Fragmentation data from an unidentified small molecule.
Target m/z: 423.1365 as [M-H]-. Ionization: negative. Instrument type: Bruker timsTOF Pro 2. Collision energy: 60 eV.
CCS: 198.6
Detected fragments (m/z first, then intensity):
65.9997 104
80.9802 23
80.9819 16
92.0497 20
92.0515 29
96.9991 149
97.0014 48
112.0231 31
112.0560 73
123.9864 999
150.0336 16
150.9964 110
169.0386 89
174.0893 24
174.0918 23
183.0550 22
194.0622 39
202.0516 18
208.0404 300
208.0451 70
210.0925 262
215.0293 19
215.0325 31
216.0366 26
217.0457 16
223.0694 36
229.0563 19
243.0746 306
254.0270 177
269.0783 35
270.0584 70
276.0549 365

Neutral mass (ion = [M-H]-): 423.1365 + 1.0073 = 424.1438 Da.
Exam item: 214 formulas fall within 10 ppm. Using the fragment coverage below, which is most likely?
C14H23F3N8S2 -0.3 ppm, 94%
C16H21FN8O3S -0.8 ppm, 100%
C21H23F3N2O2S +1.3 ppm, 100%
C19H26ClN4O3P +1.6 ppm, 95%
C19H20N8O2S +1.8 ppm, 99%
Fragments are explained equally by C21H23F3N2O2S and C16H21FN8O3S; identified formula C21H23F3N2O2S (+1.3 ppm, RDBE 10).
Product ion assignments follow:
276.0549 C11H11F3N2OS-, loss of C10H11O
270.0584 C15H12NO2S-, loss of C6H10F3N
254.0270 C14H8NO2S-, loss of C7H14F3N
150.9964 C6H3N2OS-, loss of C15H19F3O
123.9864 C5H2NOS-, loss of C16H20F3NO
112.0560 C6H7FN-, loss of C15H15F2NO2S
96.9991 C4H3NS-, loss of C17H19F3NO2
Annotation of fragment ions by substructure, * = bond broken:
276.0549 *Nc1sccc1C(=O)N1CCCC(C(F)(F)F)C1
270.0584 *C(=O)c1ccsc1NC(=O)c1ccc(C(C)C)cc1
96.9991 *Nc1sccc1*
Final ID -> CC(C)c1ccc(C(=O)Nc2sccc2C(=O)N2CCCC(C(F)(F)F)C2)cc1 | C21H23F3N2O2S
